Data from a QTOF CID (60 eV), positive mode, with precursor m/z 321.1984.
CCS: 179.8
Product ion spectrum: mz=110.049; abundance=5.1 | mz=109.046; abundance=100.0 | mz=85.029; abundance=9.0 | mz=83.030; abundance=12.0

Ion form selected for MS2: [M+H]+. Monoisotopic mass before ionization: 320.1900. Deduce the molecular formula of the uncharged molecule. C18H25FN2O2. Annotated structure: CCOC1CC1C(=O)NC1CCN(Cc2ccc(F)cc2)CC1.
